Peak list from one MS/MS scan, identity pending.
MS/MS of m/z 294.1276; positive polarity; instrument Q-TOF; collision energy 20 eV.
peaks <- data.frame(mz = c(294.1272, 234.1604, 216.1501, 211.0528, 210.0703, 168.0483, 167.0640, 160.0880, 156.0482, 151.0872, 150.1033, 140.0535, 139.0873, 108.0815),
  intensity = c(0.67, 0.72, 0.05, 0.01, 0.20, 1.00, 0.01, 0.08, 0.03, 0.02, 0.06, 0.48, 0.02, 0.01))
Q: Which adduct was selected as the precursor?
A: [M+H]+
Q: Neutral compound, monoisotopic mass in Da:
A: 293.1198
Q: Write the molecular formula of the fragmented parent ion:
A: C14H20N3O2S+
Q: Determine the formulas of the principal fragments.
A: 210.0703 C9H12N3OS+, 168.0483 C8H10NOS+, 140.0535 C7H10NS+
Q: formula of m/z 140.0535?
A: C7H10NS+
Q: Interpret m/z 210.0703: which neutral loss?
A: C5H8O
Q: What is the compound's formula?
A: C14H19N3O2S
Q: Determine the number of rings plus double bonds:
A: 7
Q: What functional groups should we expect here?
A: thiazole
Q: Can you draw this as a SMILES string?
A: CC(C)(C)c1nc(Cn2c3c(sc2=O)CCCC3)no1
Q: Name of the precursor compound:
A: 3-[(5-tert-butyl-1,2,4-oxadiazol-3-yl)methyl]-2,3,4,5,6,7-hexahydro-1,3-benzothiazol-2-one
